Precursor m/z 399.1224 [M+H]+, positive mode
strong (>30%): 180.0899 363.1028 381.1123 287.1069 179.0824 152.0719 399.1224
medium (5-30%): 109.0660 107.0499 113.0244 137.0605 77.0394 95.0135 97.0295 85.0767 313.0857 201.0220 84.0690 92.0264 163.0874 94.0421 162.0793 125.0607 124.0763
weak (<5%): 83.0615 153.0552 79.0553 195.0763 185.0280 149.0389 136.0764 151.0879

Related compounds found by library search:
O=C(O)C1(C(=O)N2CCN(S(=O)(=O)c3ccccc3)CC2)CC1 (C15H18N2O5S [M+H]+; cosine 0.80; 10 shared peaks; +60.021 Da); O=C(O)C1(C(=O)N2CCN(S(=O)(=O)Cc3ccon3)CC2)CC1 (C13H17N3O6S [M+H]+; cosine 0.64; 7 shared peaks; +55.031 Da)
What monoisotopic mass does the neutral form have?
398.1148
Molecular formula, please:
C17H22N2O7S
Key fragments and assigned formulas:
381.1123 C17H21N2O6S+, 363.1028 C17H19N2O5S+, 180.0899 C9H12N2O2+
Q: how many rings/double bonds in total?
8
What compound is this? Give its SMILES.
COc1ccc(OC)c(S(=O)(=O)N2CCN(C(=O)C3(C(=O)O)CC3)CC2)c1
Instrument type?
Bruker timsTOF Pro 2
CE:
stepped 20/40/60 eV
Collision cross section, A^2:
187.5
